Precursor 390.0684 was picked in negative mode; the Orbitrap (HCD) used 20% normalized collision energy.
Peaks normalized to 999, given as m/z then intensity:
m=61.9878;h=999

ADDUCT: [M+Cl]-
FORMULA: C18H17N3O3S
PRECURSOR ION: C18H17ClN3O3S-
SMILES: CNC(=O)c1ccc(S(=O)(=O)N(C)c2cccc3cccnc23)cc1
